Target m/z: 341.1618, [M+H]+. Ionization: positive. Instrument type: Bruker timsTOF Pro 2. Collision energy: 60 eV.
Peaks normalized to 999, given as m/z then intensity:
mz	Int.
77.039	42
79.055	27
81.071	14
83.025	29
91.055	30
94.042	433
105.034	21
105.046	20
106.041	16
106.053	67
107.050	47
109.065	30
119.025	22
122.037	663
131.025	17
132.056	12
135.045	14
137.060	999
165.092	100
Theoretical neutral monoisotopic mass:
340.1535
Which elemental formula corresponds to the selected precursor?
C18H21N4O3+
Formula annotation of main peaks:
165.092 C10H13O2+; 137.060 C8H9O2+; 107.050 C7H7O+; 106.053 C6H6N2+; 77.039 C6H5+
m/z 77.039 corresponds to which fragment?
C6H5+
What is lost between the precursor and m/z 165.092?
C8H8N4O
Characteristic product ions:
107.050 = hydroxybenzyl; 91.055 = benzyl/tropylium; 77.039 = phenyl
Formula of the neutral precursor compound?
C18H20N4O3
Ring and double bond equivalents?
11
Key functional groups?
methoxy, aniline nitrogen, benzene ring, pyridine
Report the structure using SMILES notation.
CCOc1cc(CNc2cc(-c3nc(C)no3)ccn2)ccc1OC
Best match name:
N-[(3-ethoxy-4-methoxyphenyl)methyl]-4-(3-methyl-1,2,4-oxadiazol-5-yl)pyridin-2-amine
